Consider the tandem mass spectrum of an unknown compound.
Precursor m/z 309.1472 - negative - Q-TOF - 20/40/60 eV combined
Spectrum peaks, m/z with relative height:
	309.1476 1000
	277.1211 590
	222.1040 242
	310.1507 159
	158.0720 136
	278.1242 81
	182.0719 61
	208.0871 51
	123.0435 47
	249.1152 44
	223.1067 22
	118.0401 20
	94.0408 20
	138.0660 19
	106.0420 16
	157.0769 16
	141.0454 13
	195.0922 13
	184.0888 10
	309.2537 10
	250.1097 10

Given [M-H]-, one obtains M = 309.1472 + 1.0073 = 310.1545 Da.
Mass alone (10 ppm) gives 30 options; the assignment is C16H18N6O, error +0.9 ppm, RDBE 11.
With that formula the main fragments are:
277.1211 C15H13N6-, loss of methanol (CH4O)
222.1040 C14H12N3-, loss of C2H5N3O
208.0871 C13H10N3-, loss of C3H7N3O
182.0719 C11H8N3-, loss of C5H9N3O
158.0720 C9H8N3-, loss of C7H9N3O
Cleaved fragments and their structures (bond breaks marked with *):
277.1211 *C1CN(c2nc3c(cc2C#N)CCC3)CC1c1c[nH]nn1
208.0871 *C1CN(c2nc3c(cc2C#N)CCC3)CC1*
182.0719 *CN(C*)c1nc2c(cc1C#N)CCC2
158.0720 *N(*)c1nc2c(cc1C#N)CCC2
So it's COC1CN(c2nc3c(cc2C#N)CCC3)CC1c1c[nH]nn1, which fits C16H18N6O.
